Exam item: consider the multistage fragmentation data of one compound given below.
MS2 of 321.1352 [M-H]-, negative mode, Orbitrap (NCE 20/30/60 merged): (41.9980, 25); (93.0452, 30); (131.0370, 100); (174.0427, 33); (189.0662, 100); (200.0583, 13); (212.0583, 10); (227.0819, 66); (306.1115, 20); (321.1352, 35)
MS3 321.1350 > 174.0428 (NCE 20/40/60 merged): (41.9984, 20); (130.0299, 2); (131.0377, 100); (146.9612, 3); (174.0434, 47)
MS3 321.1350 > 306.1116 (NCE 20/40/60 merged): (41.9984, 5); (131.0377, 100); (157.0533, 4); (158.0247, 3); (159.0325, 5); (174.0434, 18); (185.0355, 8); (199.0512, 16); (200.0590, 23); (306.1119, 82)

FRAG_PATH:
C18H17N4O2- -(C9H11N2)-> C9H6N2O2-
C18H17N4O2- -(CH3)-> C17H14N4O2-
Which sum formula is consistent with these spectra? C18H18N4O2
Structure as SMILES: COc1ccc2cc(C(=O)NC3CN(c4ccccn4)C3)[nH]c2c1
